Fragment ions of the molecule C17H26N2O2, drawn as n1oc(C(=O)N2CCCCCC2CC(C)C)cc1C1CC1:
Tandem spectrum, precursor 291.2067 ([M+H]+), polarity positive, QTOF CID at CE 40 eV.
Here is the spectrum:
83.0860/3 C6H11+
108.0450/11 C6H6NO+
136.0399/100 C7H6NO2+
153.0669/7 C7H9N2O2+
165.0665/6 C8H9N2O2+
